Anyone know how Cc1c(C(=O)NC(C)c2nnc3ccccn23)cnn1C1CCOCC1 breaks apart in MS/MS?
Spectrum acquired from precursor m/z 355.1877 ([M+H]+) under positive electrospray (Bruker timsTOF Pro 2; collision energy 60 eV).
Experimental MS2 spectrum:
{66.034, 2}
{78.034, 4}
{82.029, 2}
{93.045, 28}
{109.040, 100}
{120.056, 72}
{146.072, 6}
{163.087, 2}
{193.098, 7}
CCS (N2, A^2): 195.1
